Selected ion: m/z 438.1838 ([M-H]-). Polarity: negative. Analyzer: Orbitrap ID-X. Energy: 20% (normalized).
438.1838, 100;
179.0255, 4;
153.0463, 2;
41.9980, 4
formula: C24H26FN3O4
fragments: 41.9980 CNO-
smiles: CC1c2cc3c(cc2C2(CCCC2)CN1C(=O)Nc1ccc(F)c(C(N)=O)c1)OCCO3
